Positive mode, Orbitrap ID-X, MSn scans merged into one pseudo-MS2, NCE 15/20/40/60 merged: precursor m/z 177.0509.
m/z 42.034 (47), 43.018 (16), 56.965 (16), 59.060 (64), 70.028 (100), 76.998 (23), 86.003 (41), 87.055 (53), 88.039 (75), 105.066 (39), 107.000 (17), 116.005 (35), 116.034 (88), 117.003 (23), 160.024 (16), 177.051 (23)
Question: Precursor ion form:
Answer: [M+H]+
Question: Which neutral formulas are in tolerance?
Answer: C11H6F2 (-0.8 ppm), C5H8N2O5 (+1.7 ppm), C6H12N2S2 (-3.2 ppm)
Question: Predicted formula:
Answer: C5H8N2O5
Question: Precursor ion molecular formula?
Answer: C5H9N2O5+
Question: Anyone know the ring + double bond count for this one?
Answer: 3
Question: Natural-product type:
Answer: Amino acids and Peptides / Small peptides
Question: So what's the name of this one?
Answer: Dencichin
Question: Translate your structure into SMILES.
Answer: N(CC(N)C(=O)O)C(=O)C(=O)O
Question: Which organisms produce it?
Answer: Lathyrus sativus, Lathyrus latifolius
